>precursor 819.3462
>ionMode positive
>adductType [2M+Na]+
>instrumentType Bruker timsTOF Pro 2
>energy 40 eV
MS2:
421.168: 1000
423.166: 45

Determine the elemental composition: C21H26N4O2S
Double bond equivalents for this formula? 11
